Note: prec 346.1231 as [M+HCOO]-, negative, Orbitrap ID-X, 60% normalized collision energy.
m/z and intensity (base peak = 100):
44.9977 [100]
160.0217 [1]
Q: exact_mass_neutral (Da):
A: 301.1249
Q: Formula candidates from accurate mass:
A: C16H19N3OS (0.0 ppm), C8H21ClFN7S (-0.9 ppm), C12H22ClF2NO3 (-2.4 ppm), C13H20FN3O2S (-3.7 ppm), C11H14F3N7 (-4.6 ppm); 13 CHNOPSFCl formulas within 5 ppm
Q: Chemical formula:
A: C16H19N3OS
Q: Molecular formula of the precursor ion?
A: C17H20N3O3S-
Q: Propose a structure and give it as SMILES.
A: O=C(NCc1ccnc(-c2ccsc2)c1)NC1CCCC1
